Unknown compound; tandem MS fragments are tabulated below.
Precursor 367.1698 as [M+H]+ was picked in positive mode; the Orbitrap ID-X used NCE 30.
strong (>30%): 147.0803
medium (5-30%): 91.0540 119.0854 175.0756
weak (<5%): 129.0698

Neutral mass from [M+H]+: 367.1698 - 1.0073 = 366.1625 Da.
Only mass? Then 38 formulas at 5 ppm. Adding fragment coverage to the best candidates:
C26H22O2 +1.5 ppm, 100%
C23H23FO3 -1.6 ppm, 100%
C18H26N2O4S +3.3 ppm, 100%
C20H24F2O4 -4.8 ppm, 100%
In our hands C18H26N2O4S and C26H22O2 covered the product ions equally; we went with C18H26N2O4S (+3.3 ppm, RDBE 7).
How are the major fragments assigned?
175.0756 C11H11O2+, loss of C7H16N2O2S
147.0803 C10H11O+, loss of C8H16N2O3S
119.0854 C9H11+, loss of C9H16N2O4S
91.0540 C7H7+, loss of C11H20N2O4S
Correct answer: c1ccc(C2(C(=O)NC3CCN(S(=O)(=O)CC)CC3)CC2)c(OC)c1 with formula C18H26N2O4S
